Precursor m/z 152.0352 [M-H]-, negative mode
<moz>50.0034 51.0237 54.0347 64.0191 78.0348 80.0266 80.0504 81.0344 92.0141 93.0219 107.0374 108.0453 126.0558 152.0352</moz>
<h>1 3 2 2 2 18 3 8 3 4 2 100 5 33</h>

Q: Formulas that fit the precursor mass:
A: C5H9F2NS (+0.7 ppm), C7H7NO3 (-0.8 ppm)
Q: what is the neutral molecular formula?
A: C7H7NO3
Q: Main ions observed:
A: 108.0453 C6H6NO-, 93.0219 C5H3NO-, 92.0141 C5H2NO-, 80.0504 C5H6N-
Q: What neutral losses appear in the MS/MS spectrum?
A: CO2 (carbon dioxide) to 108.0453
Q: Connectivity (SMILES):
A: Cn1cc(C(=O)O)ccc1=O
Q: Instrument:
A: Orbitrap ID-X, MSn scans merged into one pseudo-MS2
Q: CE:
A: merged NCE 15/20/40/60
